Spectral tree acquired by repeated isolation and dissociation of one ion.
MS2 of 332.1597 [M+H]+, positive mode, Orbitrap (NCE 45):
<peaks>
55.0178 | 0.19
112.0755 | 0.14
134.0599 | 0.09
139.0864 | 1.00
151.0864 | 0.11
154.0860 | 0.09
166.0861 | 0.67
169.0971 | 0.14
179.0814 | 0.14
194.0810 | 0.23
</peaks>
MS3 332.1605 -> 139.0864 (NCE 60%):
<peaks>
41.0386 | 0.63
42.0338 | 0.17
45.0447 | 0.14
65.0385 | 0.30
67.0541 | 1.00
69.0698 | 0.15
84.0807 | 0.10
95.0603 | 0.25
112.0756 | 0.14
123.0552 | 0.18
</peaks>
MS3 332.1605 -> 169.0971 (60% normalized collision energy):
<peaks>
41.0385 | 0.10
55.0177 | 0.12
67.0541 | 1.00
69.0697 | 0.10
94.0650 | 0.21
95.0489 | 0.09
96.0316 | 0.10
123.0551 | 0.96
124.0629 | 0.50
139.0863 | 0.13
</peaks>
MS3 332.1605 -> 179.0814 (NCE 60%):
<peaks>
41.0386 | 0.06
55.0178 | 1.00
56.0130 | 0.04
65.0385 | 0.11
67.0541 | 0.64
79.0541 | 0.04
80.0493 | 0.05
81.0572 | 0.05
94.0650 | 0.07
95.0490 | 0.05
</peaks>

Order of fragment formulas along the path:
C17H22N3O4+ -(C10H11NO3)-> C7H11N2O+
C17H22N3O4+ -(C8H11NO2)-> C9H11N2O2+
{"formula": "C17H21N3O4", "smiles": "COc1cc(NC(=O)Cn2cnc(C(C)C)cc2=O)cc(OC)c1"}
